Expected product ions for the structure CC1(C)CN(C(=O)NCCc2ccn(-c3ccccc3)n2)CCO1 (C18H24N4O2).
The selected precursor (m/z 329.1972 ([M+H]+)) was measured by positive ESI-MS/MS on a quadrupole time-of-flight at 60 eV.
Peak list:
Mz:171.093 int:1000 ann:C11H11N2+, Mz:169.077 int:73 ann:C11H9N2+, Mz:158.085 int:65 ann:C10H10N2+, Mz:156.069 int:117 ann:C10H8N2+, Mz:154.066 int:74 ann:C11H8N+, Mz:144.081 int:339, Mz:143.074 int:167, Mz:130.066 int:240, Mz:128.050 int:78 ann:C9H6N+, Mz:127.055 int:156, Mz:119.061 int:78, Mz:118.065 int:267, Mz:117.071 int:118, Mz:117.058 int:241, Mz:116.108 int:145 ann:C6H14NO+, Mz:115.055 int:78, Mz:104.050 int:168, Mz:91.055 int:402, Mz:77.039 int:196 ann:C6H5+
